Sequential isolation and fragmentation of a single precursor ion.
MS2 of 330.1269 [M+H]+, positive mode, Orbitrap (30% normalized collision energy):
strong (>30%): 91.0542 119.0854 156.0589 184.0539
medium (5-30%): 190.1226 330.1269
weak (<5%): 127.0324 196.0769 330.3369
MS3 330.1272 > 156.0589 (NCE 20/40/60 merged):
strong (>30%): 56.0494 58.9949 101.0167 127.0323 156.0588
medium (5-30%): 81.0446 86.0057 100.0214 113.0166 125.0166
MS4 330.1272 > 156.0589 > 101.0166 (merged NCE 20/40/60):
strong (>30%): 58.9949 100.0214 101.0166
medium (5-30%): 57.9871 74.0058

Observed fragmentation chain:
C17H20N3O2S+ -(C11H10O2)-> C6H10N3S+ -(C3H5N)-> C3H5N2S+
Formula: C17H19N3O2S
Smiles: CCC(C(=O)N1CCN(c2nccs2)C(=O)C1)c1ccccc1
Name: 4-(2-phenylbutanoyl)-1-(1,3-thiazol-2-yl)piperazin-2-one
